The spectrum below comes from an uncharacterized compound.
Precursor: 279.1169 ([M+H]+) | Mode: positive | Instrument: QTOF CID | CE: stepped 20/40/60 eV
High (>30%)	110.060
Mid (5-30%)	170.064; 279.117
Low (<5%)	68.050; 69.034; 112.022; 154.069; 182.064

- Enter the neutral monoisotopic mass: 278.1089
- Assign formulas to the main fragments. 182.064 C9H12NOS+; 170.064 C8H12NOS+; 154.069 C8H12NS+; 110.060 C6H8NO+
- What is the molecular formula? C14H18N2O2S
- Groups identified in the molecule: thiazole
- Predicted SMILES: Cc1nc(Cn2c3c(sc2=O)CC(C)CC3)oc1C
